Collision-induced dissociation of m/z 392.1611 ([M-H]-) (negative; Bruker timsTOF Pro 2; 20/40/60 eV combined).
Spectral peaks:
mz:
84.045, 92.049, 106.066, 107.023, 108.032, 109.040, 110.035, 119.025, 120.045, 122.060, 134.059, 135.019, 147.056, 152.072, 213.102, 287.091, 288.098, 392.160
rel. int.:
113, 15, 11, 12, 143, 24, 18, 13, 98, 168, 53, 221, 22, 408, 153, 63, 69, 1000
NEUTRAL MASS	393.1689
PRECURSOR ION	C22H22N3O4-
FRAGMENTS	213.102 C13H13N2O-, 152.072 C8H10NO2-, 135.019 C6H3N2O2-, 122.060 C7H8NO-, 84.045 C4H6NO-
FORMULA	C22H23N3O4
RDBE	13
GROUPS	urea, benzene ring, pyridine, morpholine, furan
SMILES	O=C(Nc1ccc(OCCc2ccccc2)nc1)N1CCOC(c2ccco2)C1
NAME	2-(furan-2-yl)-N-[6-(2-phenylethoxy)pyridin-3-yl]morpholine-4-carboxamide
